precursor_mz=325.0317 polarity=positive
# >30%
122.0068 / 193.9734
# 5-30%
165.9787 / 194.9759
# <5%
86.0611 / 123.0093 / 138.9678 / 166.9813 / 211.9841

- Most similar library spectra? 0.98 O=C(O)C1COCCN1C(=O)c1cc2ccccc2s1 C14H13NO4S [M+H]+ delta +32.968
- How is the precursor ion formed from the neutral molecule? [M+H]+
- Neutral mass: 324.0238
- Composition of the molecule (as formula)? C13H12N2O4S2
- Top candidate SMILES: O=C(O)C1COCCN1C(=O)c1csc(-c2cccs2)n1
- MS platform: Bruker timsTOF Pro 2
- Energy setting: 40 eV
- CCS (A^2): 169.8
